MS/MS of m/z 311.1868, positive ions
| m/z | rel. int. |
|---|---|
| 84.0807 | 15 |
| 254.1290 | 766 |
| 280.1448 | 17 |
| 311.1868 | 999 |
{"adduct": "[M+H]+", "candidate_formulas": "C18H22N4O (+0.5 ppm), C15H31FOS2 (-1.7 ppm), C15H23FN4O2 (-3.2 ppm), C13H22F4N4 (+4.7 ppm), C17H26O5 (+4.8 ppm); 11 CHNOPSFCl formulas within 5 ppm", "formula": "C18H22N4O", "precursor_ion": "C18H23N4O+", "fragments": "254.1290 C15H16N3O+", "groups": "amide; tertiary amine; benzene ring; pyridine; piperazine", "smiles": "Cc1ccccc1-c1cc(N2CCN(C)CC2)ncc1C(N)=O", "instrument": "Orbitrap ID-X", "collision_energy": "NCE 20%"}
